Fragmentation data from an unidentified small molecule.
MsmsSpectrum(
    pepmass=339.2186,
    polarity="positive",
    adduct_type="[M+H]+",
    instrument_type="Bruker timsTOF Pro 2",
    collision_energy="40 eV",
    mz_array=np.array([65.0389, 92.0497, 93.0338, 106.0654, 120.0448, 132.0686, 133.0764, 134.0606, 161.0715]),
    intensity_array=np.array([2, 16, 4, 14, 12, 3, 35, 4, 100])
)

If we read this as [M+H]+, the neutral should be 339.2186 - 1.0073 = 338.2113 Da.
25 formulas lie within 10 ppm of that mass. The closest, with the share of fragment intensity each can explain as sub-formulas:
C17H27FN4O2 -1.4 ppm, 100%
C20H26N4O +2.0 ppm, 100%
C18H31N2O2P -2.9 ppm, 100%
Coverage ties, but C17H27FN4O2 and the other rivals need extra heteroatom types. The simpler C20H26N4O is right (+2.0 ppm; RDBE 10).
Interpretation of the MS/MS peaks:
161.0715 C9H9N2O+, loss of C11H18N2
133.0764 C8H9N2+, loss of C12H18N2O
For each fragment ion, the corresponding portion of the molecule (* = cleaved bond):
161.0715 *C(=O)c1cnc(C)nc1C1CC1
133.0764 *c1cnc(C)nc1C1CC1
Spectrum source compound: Cc1ncc(C(=O)NC(C)C(c2ccccc2)N(C)C)c(C2CC2)n1, C20H26N4O.
